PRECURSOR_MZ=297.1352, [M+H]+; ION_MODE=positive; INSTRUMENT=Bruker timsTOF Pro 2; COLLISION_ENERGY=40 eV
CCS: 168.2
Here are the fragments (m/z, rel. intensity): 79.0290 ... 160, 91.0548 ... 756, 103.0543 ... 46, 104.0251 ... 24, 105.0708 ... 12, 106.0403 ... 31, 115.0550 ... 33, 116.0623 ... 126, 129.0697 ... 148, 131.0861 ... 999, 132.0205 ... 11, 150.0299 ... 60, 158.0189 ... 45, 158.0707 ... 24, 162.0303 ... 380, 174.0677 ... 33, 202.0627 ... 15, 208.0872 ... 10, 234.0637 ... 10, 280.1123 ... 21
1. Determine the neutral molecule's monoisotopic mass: 296.1273
2. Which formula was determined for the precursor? C16H17N4O2+
3. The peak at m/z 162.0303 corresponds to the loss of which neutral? C9H13N
4. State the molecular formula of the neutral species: C16H16N4O2
5. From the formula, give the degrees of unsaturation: 11
6. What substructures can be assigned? amide; benzene ring; pyrrolidine
7. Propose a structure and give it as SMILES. NC(=O)c1nccnc1C(=O)N1CCC(c2ccccc2)C1
